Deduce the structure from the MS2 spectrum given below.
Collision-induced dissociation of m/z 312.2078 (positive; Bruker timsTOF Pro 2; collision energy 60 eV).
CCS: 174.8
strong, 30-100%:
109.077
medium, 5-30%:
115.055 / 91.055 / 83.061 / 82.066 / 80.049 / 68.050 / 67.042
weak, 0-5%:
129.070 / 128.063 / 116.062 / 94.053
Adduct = [M+H]+
Precursor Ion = C19H26N3O+
Diagnostic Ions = 91.055 = benzyl/tropylium
Formula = C19H25N3O
Rdbe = 9
Groups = tertiary amine; benzene ring; pyrrolidine; pyrazole
Smiles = Cn1cc(CCN2CC(c3ccccc3)C3COCCC32)cn1
